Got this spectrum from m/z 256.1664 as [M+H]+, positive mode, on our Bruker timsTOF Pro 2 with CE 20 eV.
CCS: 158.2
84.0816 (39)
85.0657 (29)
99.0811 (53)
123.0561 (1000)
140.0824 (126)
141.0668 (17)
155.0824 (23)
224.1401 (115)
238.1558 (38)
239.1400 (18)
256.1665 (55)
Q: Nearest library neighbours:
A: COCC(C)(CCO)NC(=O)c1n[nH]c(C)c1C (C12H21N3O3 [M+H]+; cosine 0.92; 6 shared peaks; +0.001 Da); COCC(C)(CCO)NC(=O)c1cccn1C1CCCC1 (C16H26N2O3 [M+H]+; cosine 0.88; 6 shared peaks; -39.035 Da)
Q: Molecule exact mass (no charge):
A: 255.1583
Q: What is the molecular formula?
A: C12H21N3O3
Q: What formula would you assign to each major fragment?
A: 238.1558 C12H20N3O2+; 224.1401 C11H18N3O2+; 140.0824 C6H10N3O+; 123.0561 C6H7N2O+; 99.0811 C6H11O+; 84.0816 C5H10N+
Q: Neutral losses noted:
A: H2O (water) to 238.1558; CH4O (methanol) to 224.1401
Q: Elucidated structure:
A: COCC(C)(CCO)NC(=O)c1cnn(C)c1C
